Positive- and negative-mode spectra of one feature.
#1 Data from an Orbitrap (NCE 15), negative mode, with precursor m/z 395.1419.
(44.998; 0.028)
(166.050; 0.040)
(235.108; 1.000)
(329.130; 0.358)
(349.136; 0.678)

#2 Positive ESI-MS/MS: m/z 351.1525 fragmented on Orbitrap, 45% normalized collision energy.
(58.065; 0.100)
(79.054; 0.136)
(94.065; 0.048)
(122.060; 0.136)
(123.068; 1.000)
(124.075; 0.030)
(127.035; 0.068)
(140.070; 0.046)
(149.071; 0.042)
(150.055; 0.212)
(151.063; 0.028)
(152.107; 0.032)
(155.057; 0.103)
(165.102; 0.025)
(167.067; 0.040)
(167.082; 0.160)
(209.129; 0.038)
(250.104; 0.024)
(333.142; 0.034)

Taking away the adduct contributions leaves 350.1437 from 395.1419 as [M+HCOO]-, 350.1452 from 351.1525 as [M+H]+.
Candidate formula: C18H20F2N2O3. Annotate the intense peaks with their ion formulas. from the [M+HCOO]- precursor, 349.136 C18H19F2N2O3-; 329.130 C18H18FN2O3-; 235.108 C12H15N2O3-. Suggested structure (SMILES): CCc1cc(C(=O)NC(CC)C(O)c2c(F)cccc2F)cc(=O)[nH]1.
